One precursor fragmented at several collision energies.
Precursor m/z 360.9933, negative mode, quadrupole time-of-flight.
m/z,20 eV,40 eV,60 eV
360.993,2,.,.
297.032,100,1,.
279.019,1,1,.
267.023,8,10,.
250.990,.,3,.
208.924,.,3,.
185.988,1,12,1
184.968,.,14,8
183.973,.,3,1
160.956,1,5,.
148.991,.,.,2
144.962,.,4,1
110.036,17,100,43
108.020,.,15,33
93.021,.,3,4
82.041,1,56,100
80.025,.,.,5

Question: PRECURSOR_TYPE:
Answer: [M-H]-
Question: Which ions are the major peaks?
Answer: 110.036 C4H4N3O-; 108.020 C4H2N3O-; 82.041 C3H4N3-
Question: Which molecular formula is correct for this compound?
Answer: C12H12Cl2N4O3S
Question: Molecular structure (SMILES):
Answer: N1(S(=O)(=O)c2cc(Cl)cc(Cl)c2)CCOCC1c1nc[nH]n1
